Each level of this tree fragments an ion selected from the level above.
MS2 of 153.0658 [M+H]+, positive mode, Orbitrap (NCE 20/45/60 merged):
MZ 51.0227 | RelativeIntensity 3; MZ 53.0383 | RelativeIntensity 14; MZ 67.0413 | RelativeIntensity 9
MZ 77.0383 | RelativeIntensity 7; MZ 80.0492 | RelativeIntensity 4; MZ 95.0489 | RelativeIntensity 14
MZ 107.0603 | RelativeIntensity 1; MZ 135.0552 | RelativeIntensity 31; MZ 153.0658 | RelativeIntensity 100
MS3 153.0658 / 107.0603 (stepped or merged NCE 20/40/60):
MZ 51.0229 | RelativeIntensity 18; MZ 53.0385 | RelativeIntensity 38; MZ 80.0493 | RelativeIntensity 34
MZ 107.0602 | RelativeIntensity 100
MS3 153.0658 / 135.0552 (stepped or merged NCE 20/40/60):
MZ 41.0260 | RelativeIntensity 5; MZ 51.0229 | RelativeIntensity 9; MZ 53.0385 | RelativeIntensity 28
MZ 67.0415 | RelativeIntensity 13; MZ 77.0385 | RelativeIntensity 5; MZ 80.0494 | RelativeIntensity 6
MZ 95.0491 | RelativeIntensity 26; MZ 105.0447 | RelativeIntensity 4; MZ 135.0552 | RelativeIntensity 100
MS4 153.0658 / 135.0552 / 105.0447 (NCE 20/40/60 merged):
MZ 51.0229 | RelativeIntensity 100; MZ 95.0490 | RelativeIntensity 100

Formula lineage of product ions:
C7H9N2O2+, minus CH2O2 gives C6H7N2+
C7H9N2O2+, minus H2O gives C7H7N2O+, minus CH2O gives C6H5N2+
{"formula": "C7H8N2O2", "smiles": "OC(=O)c1n[nH]c2c1CCC2"}
